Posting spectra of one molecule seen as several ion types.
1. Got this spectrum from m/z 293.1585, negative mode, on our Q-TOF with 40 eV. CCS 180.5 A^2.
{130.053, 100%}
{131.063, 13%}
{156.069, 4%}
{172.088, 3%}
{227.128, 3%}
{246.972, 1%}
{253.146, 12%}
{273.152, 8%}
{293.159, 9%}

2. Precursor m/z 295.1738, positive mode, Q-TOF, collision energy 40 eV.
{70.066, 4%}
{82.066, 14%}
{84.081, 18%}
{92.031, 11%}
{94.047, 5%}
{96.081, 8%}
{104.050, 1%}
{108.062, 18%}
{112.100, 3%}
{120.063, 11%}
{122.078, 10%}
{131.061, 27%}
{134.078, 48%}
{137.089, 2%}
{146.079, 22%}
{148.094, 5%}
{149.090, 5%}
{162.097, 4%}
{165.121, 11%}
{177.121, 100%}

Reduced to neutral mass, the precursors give 294.1658 from 293.1585 as [M-H]-; 294.1665 from 295.1738 as [M+H]+.
1. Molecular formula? C15H20F2N4
2. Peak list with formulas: from the [M-H]- precursor, 273.152 C15H18FN4-, 253.146 C15H17N4-, 156.069 C10H8N2-, 131.063 C8H7N2-, 130.053 C8H6N2-
3. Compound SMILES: FC(F)CN1CCCN(Cc2nc3ccccc3[nH]2)CC1
